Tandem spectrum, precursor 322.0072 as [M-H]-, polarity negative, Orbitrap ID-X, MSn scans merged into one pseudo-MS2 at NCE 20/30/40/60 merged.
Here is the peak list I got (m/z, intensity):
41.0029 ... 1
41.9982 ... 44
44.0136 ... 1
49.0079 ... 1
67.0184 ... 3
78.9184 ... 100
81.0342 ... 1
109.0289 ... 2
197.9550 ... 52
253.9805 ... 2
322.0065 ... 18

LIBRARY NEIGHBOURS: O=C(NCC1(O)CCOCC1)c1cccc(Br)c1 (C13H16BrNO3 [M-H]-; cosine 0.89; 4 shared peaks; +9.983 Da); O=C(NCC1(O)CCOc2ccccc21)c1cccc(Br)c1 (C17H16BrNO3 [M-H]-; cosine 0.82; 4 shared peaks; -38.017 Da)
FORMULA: C14H14BrNO3
RDBE: 8
SMILES: O=C(NCCC(O)c1ccoc1)c1cccc(Br)c1
